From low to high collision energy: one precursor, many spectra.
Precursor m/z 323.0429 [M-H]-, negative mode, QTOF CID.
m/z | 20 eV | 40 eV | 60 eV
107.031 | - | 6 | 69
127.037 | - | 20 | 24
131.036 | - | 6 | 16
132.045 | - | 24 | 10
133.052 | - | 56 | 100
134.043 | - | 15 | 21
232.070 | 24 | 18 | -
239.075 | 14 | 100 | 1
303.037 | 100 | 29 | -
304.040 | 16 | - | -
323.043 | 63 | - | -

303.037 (C13H8FN4O2S-) is most intense at low collision energy but is overtaken by 133.052 (C6H5N4-) at high collision energy.
Q: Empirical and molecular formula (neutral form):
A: C13H10F2N4O2S
Q: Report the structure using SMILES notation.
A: c1cc(NS(=O)(=O)c2cc(F)c(C)cc2F)cn2cnnc12
Q: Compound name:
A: 2,5-difluoro-4-methyl-N-{[1,2,4]triazolo[4,3-a]pyridin-6-yl}benzene-1-sulfonamide
